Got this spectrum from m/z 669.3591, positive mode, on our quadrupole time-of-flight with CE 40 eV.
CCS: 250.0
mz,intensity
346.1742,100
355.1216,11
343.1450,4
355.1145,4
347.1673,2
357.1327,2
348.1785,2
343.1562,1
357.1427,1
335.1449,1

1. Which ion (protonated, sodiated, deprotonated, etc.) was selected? [2M+Na]+
2. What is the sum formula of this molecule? C16H25N3O4
3. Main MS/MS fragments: 346.1742 C16H25N3NaO4+
